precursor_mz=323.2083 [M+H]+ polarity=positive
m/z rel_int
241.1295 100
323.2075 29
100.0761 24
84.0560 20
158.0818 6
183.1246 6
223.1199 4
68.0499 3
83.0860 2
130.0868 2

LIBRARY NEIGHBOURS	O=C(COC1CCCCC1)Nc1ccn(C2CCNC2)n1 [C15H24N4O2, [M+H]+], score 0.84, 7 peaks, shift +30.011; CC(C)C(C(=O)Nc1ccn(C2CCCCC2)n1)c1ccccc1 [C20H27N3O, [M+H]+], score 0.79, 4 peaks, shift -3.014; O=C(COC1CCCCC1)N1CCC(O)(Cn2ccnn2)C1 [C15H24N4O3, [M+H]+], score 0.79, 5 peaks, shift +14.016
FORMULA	C16H26N4O3
FRAGMENTS	241.1295 C10H17N4O3+; 100.0761 C5H10NO+; 84.0560 C3H6N3+
GROUPS	amide; methoxy; pyrrolidine
SMILES	COC1CC(c2nncn2C)N(C(=O)COC2CCCCC2)C1
INSTRUMENT	Bruker timsTOF Pro 2
COLLISION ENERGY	stepped 20/40/60 eV
CCS	180.3
